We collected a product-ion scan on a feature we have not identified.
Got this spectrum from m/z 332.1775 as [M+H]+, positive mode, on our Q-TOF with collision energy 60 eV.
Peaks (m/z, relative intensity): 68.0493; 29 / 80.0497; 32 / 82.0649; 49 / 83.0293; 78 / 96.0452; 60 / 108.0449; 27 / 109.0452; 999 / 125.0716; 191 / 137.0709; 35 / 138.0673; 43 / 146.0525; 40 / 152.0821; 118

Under [M+H]+, neutral M equals 332.1775 - 1.0073 = 331.1702 Da.
Taking C18H22FN3O2 from the 37 candidates at 10 ppm (+1.9 ppm error, RDBE 9).
Major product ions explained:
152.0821 C7H10N3O+, loss of C11H13FO
146.0525 C10H7F+, loss of C8H16N3O2
137.0709 C7H9N2O+, loss of C11H14FNO
109.0452 C7H6F+, loss of C11H17N3O2; fluorobenzyl
82.0649 C5H8N+, loss of C13H15FN2O2
80.0497 C5H6N+, loss of C13H17FN2O2
Each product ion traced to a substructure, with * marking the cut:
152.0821 *N1CCc2c(O)nn(C)c2C1
137.0709 *CCc1c(O)nn(C)c1C*
109.0452 *Cc1cccc(F)c1
Here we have 4-(3-fluorophenyl)-1-{3-hydroxy-1-methyl-1H,4H,5H,6H,7H-pyrazolo[3,4-c]pyridin-6-yl}-3-methylbutan-1-one, C18H22FN3O2, whose SMILES is CC(CC(=O)N1CCc2c(O)nn(C)c2C1)Cc1cccc(F)c1.
Isomeric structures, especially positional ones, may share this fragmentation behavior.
